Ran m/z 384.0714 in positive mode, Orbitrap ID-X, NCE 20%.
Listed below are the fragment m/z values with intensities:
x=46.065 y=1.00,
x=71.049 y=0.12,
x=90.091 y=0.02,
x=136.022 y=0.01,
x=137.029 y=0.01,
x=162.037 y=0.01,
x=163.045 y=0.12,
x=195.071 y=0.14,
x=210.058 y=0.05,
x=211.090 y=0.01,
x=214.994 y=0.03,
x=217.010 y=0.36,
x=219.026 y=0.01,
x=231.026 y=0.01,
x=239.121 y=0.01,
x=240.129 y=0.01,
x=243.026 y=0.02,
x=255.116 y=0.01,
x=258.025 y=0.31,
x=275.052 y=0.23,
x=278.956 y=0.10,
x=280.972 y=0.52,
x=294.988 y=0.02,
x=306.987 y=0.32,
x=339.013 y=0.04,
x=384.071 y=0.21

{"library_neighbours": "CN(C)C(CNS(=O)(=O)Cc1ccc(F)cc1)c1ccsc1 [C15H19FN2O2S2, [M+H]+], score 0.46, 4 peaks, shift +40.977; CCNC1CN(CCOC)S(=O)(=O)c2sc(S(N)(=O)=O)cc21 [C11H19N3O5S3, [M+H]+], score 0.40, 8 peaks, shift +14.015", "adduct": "[M+H]+", "neutral_mass": "383.0643", "formula": "C12H21N3O5S3", "rdbe": "4", "class": "Organoheterocyclic compounds / Thienothiazines", "groups": "methoxy; secondary amine; sulfonamide; thiophene", "smiles": "CCNC1CN(CCCOC)S(=O)(=O)c2sc(S(N)(=O)=O)cc21", "name": "Brinzolamide"}
